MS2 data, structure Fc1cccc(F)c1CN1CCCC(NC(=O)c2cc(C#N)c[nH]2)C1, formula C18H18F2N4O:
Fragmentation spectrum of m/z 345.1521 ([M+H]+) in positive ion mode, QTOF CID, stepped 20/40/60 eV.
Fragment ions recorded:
strong (>30%): 127.0361 [C7H5F2+] 210.1094 [C12H14F2N+] 345.1529 [C18H19F2N4O+]
medium (5-30%): 202.0982 [C11H12N3O+] 227.1360 [C12H17F2N2+]
weak (<5%): 84.0815 [C5H10N+] 101.0201 107.0297
CCS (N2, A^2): 188.0
